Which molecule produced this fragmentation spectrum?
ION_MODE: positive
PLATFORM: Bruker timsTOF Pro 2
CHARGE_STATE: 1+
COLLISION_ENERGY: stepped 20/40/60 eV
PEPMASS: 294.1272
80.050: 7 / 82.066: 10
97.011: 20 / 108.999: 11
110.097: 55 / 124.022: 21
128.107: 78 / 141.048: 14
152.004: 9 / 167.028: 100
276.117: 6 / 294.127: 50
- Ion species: [M+H]+
- Which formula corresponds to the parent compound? C14H19N3O2S
- Translate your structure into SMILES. CSc1ccc(NC(=O)N2CCCC3CC32CO)nc1
